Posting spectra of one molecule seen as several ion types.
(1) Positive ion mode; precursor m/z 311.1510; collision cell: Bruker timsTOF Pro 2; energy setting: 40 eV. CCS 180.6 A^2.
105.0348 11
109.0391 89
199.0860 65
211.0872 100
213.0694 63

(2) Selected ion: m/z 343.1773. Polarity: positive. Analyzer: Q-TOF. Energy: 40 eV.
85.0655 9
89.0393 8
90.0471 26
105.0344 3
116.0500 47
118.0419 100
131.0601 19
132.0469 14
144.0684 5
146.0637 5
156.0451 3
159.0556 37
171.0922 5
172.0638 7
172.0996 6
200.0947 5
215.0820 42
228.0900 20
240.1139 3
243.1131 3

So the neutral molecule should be 342.1699 from 311.1510 as [M+H-CH3OH]+; 342.1700 from 343.1773 as [M+H]+.
Question: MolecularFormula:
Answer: C18H22N4O3
Question: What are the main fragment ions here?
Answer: from the [M+H]+ precursor, 228.0900 C13H12N2O2+; 215.0820 C12H11N2O2+; 159.0556 C9H7N2O+; 116.0500 C8H6N+; 90.0471 C7H6+
Question: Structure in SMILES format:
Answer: COC1(c2noc(-c3ccc(CN4CCNC(=O)C4)cc3)n2)CCC1
